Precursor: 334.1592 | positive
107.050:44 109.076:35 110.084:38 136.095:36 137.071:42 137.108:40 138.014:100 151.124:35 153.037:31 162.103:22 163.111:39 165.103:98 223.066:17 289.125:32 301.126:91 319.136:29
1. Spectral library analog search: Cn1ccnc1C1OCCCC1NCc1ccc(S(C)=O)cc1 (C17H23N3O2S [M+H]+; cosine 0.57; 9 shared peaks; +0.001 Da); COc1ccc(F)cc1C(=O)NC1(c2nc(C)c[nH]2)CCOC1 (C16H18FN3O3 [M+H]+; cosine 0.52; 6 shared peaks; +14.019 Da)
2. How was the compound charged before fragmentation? [M+H]+
3. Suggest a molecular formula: C17H23N3O2S
4. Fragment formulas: 301.126 C16H19N3OS+, 165.103 C9H13N2O+, 137.108 C8H13N2+, 137.071 C7H9N2O+, 110.084 C6H10N2+
5. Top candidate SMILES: CCn1ccnc1C1OCCC1NCc1ccc(S(C)=O)cc1
6. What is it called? (2S,3S)-2-(1-ethyl-1H-imidazol-2-yl)-N-[(4-methanesulfinylphenyl)methyl]oxolan-3-amine
7. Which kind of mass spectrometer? Bruker timsTOF Pro 2
8. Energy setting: 40 eV
9. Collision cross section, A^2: 173.6
